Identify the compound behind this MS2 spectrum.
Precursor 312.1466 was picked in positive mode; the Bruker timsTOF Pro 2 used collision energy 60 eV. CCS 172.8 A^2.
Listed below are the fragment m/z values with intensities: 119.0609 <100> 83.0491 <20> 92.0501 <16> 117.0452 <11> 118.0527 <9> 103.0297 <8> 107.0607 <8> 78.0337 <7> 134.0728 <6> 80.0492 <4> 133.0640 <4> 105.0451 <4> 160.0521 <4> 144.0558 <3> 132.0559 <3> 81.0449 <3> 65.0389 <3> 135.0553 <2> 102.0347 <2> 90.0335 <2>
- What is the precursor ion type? [M+H]+
- Peak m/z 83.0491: C5H7O+
- Predicted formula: C16H17N5O2
- How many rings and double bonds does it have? 11
- Predicted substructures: pyridine, pyrazole
- Enter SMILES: Cc1ncccc1-c1noc(C2OCCC2Cn2cccn2)n1
- Name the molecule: 2-methyl-3-{5-[(2S,3S)-3-[(1H-pyrazol-1-yl)methyl]oxolan-2-yl]-1,2,4-oxadiazol-3-yl}pyridine
